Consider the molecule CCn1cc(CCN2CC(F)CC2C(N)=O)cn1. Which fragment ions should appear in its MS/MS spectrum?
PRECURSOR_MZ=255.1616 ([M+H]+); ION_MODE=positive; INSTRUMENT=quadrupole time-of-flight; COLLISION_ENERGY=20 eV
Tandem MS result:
95.061	51
123.092	999
210.141	139	C11H17FN3+
255.162	147	C12H20FN4O+
